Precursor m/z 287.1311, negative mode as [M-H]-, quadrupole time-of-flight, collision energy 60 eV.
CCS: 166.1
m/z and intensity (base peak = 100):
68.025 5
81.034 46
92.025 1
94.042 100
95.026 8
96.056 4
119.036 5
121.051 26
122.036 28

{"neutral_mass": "288.1386", "precursor_ion": "C15H16FN4O-", "fragments": "122.036 C5H4N3O-, 94.042 C4H4N3-, 81.034 C5H5O-", "formula": "C15H17FN4O", "rdbe": "9", "groups": "amide; benzene ring; aryl fluoride", "smiles": "O=C(CCc1nnc[nH]1)NC1CCCc2ccc(F)cc21"}
